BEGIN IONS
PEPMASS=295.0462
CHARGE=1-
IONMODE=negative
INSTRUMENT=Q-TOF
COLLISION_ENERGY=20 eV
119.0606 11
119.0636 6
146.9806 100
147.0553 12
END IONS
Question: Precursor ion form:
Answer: [M-H]-
Question: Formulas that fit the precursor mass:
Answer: C14H11ClF2N2O (+2.3 ppm), C10H13FO9 (-3.0 ppm), C7H8ClF3N8 (+7.5 ppm), C9H14ClFN4O2S (+8.4 ppm); 58 CHNOPSFCl formulas within 10 ppm
Question: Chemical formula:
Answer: C14H11ClF2N2O
Question: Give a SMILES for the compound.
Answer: N(Cc1ccc(C)nc1)C(=O)c1cc(F)c(F)cc1Cl
